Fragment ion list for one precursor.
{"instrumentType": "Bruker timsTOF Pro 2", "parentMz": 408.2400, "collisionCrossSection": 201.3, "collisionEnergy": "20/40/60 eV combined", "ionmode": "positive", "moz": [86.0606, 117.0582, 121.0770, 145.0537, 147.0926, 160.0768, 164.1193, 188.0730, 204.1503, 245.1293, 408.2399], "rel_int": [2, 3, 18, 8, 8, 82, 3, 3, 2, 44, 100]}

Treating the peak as [M+H]+ leaves a neutral of 408.2400 - 1.0073 = 407.2327 Da.
Elemental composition C23H29N5O2 (+1.5 ppm, RDBE 12), picked from 45 formulas within 10 ppm.
Formulas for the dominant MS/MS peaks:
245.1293 C14H17N2O2+, loss of C9H13N3
160.0768 C10H10NO+, loss of C13H20N4O
147.0926 C9H11N2+, loss of C14H19N3O2
121.0770 C7H9N2+, loss of C16H21N3O2
Structure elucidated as COc1ccc2[nH]cc(CC(=O)NC(C)CN3CCN(c4ccccn4)CC3)c2c1; its formula is C23H29N5O2.
